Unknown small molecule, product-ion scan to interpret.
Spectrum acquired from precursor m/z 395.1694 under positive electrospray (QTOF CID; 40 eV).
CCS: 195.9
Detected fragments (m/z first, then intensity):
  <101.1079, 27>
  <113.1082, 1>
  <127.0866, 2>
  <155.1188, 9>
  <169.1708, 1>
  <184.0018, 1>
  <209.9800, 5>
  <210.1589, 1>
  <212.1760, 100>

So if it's [M+H]+, the molecule itself is 395.1694 - 1.0073 = 394.1621 Da.
Elemental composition C17H26N6OS2 (+3.0 ppm, RDBE 8), picked from 118 formulas within 10 ppm.
Going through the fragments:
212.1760 C11H22N3O+, loss of C6H5N3S2
209.9800 C7H4N3OS2+, loss of C10H23N3
155.1188 C8H15N2O+, loss of C9H12N4S2
101.1079 C5H13N2+, loss of C12H14N4OS2
Hit: 1-[3-methyl-2-(4-methylpiperazin-1-yl)butyl]-3-[5-(thiophen-3-yl)-1,3,4-thiadiazol-2-yl]urea, C17H26N6OS2, N(C(=O)NCC(C(C)C)N1CCN(C)CC1)c1nnc(-c2ccsc2)s1
